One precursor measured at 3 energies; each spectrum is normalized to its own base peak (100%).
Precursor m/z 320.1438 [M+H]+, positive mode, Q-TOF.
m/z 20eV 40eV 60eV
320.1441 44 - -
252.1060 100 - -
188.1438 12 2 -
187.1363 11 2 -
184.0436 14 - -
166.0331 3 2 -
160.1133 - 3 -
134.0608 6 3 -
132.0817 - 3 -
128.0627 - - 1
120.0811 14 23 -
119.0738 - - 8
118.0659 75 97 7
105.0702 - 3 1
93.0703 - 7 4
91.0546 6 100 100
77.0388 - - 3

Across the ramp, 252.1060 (C13H18NO2S+) is the base peak at the low end and 91.0546 (C7H7+) at the high end.
FRAGMENTS: 252.1060 C13H18NO2S+, 184.0436 C8H10NO2S+, 120.0811 C8H10N+, 118.0659 C8H8N+, 91.0546 C7H7+
FORMULA: C16H21N3O2S
SMILES: CC1(S(=O)(=O)NCc2ccc(Cn3cccn3)cc2)CCC1
